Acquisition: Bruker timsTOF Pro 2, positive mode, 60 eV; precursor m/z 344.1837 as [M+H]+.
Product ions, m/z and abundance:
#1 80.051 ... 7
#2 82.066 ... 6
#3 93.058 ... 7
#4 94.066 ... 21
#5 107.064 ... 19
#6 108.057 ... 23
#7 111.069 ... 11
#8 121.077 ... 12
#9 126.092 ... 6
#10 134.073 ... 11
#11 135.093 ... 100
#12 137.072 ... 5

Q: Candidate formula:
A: C16H21N7O2
Q: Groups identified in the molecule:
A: methoxy, tertiary amine, pyrrolidine, pyrazole
Q: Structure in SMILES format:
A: COC1CN(Cc2cc(-c3cnn(C)c3)no2)CC1c1cn(C)nn1
